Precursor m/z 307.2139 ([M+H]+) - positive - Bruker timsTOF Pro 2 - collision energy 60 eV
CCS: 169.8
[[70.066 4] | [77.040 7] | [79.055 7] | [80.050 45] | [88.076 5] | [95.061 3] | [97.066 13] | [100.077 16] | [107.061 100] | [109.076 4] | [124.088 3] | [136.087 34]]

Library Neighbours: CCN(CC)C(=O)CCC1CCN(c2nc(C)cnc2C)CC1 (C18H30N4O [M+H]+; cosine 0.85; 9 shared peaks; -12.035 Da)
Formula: C16H26N4O2
Smiles: Cc1cnc(C)c(NCC2(N3CCOCC3)CCCOC2)n1
